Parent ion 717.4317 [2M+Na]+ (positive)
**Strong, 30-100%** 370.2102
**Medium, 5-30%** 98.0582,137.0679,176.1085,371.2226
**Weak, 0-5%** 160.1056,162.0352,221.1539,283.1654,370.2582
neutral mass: 347.2209
formula: C19H29N3O3
precursor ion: C38H58N6NaO6+
fragments: 370.2102 C19H29N3NaO3+; 176.1085 C11H14NO+; 137.0679 C5H10N2NaO+
smiles: CC(CCc1ccc(OC(C)C)cc1)NC(=O)N1CCC(C(N)=O)C1
name: N1-{4-[4-(propan-2-yloxy)phenyl]butan-2-yl}pyrrolidine-1,3-dicarboxamide
instrument: Bruker timsTOF Pro 2
collision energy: 60 eV
ccs: 265.1
